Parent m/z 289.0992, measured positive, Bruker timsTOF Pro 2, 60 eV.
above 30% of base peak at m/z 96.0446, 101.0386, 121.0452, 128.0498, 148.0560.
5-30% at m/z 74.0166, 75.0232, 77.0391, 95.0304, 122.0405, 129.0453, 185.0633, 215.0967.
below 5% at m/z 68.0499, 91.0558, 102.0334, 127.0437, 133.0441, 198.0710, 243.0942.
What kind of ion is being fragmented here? [M+H]+
So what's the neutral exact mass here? 288.0910
Proposed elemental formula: C15H13FN2O3
PRECURSOR_FORMULA: C15H14FN2O3+
Groups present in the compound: carboxylic acid, benzene ring, pyrimidine, aryl fluoride
Which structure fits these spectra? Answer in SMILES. Cc1nc(C=Cc2cccc(F)c2)[nH]c(=O)c1CC(=O)O
